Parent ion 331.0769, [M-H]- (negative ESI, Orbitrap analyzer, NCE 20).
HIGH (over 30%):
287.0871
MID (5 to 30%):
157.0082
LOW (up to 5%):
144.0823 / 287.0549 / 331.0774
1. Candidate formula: C16H16N2O4S
2. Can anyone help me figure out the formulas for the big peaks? 287.0871 C15H15N2O2S-; 157.0082 C5H5N2O2S-
3. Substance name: 3-[(1,2,3,4-tetrahydronaphthalen-2-yl)sulfamoyl]pyridine-2-carboxylic acid
4. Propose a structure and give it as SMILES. O=C(O)c1ncccc1S(=O)(=O)NC1CCc2ccccc2C1
